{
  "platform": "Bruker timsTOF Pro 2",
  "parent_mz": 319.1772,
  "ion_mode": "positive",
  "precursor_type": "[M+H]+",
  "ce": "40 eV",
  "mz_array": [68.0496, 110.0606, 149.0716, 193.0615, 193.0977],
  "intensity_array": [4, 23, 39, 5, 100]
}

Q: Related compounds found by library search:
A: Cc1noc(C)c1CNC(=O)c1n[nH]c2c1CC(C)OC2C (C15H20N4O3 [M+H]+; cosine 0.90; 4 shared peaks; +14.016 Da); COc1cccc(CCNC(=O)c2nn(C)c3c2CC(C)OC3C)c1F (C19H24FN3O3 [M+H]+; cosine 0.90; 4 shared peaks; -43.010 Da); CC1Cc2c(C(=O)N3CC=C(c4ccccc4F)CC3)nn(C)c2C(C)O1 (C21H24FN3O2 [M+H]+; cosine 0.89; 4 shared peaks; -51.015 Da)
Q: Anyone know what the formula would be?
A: C16H22N4O3
Q: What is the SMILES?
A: Cc1noc(C)c1CNC(=O)c1nn(C)c2c1CC(C)OC2C
